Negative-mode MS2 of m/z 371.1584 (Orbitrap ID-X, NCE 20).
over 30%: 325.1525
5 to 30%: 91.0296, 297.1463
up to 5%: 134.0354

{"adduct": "[M+HCOO]-", "formula": "C15H18N8O", "neutral_losses": "CH2O2 (formic acid from the adduct) to 325.1525", "rdbe": "11", "smiles": "CN1CC(NC(=O)c2ccn3nnnc3c2)C(c2cncn2C)C1"}
